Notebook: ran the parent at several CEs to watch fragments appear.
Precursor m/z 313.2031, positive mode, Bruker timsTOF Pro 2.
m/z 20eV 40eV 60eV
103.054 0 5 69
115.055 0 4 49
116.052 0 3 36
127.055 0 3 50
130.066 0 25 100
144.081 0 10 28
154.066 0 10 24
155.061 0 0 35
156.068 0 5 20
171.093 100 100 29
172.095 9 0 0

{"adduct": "[M+H]+", "formula": "C18H24N4O", "smiles": "C1CCCC1N(CC(N)=O)Cc1cn(C)nc1-c1ccccc1"}
